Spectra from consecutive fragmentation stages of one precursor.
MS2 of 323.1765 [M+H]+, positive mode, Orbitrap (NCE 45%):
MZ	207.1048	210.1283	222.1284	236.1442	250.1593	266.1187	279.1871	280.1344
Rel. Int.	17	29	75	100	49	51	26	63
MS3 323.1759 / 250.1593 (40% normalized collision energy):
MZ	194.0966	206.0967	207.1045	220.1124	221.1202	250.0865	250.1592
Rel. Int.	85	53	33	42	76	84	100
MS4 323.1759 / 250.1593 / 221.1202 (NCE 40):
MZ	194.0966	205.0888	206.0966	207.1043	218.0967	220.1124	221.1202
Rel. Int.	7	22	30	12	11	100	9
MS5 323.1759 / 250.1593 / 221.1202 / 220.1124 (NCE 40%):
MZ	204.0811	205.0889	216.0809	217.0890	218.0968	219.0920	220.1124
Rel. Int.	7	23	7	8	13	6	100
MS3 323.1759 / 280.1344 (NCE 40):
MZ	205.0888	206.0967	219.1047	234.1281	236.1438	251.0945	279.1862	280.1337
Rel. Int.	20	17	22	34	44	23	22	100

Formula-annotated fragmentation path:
C20H23N2O2+, minus C2H3NO2 gives C18H20N+, minus C2H5 gives C16H15N+, minus H gives C16H14N+
C20H23N2O2+, minus C2H5N gives C18H18NO2+
1. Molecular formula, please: C20H22N2O2
2. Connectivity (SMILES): CCC12C=C(C(=O)O)n3c4c(c5ccccc53)CCN(CCC1)C42
3. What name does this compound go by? Apovincaminic acid
